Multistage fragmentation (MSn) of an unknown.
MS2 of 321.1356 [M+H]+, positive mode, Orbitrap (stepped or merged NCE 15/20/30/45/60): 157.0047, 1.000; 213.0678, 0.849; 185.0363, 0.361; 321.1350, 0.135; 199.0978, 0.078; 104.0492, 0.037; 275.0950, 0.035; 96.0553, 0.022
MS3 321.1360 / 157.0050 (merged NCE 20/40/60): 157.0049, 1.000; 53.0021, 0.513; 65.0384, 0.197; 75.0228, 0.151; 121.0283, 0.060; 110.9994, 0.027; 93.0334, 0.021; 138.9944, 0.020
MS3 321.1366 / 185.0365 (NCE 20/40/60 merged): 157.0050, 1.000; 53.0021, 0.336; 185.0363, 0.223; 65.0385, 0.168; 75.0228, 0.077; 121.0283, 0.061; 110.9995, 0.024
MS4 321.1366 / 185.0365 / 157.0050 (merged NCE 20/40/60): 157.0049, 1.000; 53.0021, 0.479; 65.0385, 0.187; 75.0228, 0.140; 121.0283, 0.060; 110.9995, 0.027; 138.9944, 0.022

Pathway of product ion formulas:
C17H22ClN2O2+, minus C8H12N2 gives C9H10ClO2+, minus C2H4 gives C7H6ClO2+
1. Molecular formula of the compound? C17H21ClN2O2
2. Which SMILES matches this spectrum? CCOc1cc(CNCc2ccccn2)cc(Cl)c1OCC
